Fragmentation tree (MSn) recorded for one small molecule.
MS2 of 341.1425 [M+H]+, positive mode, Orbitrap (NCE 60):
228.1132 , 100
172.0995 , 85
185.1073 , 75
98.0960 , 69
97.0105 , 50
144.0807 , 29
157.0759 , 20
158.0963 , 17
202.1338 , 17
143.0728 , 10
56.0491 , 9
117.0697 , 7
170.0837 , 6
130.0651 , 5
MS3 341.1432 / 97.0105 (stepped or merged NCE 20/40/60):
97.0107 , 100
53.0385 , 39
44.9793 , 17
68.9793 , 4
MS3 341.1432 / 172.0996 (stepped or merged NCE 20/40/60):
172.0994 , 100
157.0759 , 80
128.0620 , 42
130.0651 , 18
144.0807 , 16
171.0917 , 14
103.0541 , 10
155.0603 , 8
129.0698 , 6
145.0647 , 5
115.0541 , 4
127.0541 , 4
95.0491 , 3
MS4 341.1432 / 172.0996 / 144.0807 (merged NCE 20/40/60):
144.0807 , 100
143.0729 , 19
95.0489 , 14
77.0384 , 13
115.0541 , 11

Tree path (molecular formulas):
C18H21N4OS+, minus C13H16N4O gives C5H5S+
C18H21N4OS+, minus C7H9N2OS gives C11H12N2+, minus CH2N gives C10H10N+
{"formula": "C18H20N4OS", "smiles": "N(Cc1cccs1)C(=O)NCCc1ccc(-c2ccnn2C)cc1"}
